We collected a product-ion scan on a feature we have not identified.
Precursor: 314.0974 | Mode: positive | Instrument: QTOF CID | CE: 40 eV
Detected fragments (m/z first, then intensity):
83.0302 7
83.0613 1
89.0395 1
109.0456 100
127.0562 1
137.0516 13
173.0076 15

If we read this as [M+H]+, the neutral should be 314.0974 - 1.0073 = 313.0901 Da.
We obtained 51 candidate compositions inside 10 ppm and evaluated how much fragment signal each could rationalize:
C11H10F3N7O +0.7 ppm, 100%
C13H16FN3O3S +1.5 ppm, 100%
C14H9F2N7 +4.4 ppm, 100%
Coverage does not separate C13H16FN3O3S from C14H9F2N7; the formula is C13H16FN3O3S (+1.5 ppm, RDBE 7).
The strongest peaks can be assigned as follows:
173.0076 C7H6FO2S+, loss of C6H11N3O
109.0456 C7H6F+, loss of C6H11N3O3S; fluorobenzyl
Assigned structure CCC(NS(=O)(=O)c1ccc(F)c(C)c1)c1noc(C)n1; molecular formula C13H16FN3O3S.
